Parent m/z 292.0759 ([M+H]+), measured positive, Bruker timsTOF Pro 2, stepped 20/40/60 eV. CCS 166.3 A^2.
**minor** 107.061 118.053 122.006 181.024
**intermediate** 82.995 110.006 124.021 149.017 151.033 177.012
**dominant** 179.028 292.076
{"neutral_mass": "291.0678", "precursor_ion": "C13H14N3O3S+", "fragments": "179.028 C8H7N2OS+; 151.033 C7H7N2S+; 149.017 C7H5N2S+", "formula": "C13H13N3O3S", "rdbe": "9", "groups": "carboxylic acid, amide, pyridine, pyrrolidine", "smiles": "Cc1nsc2ncc(C(=O)N3CCC(C(=O)O)C3)cc12"}
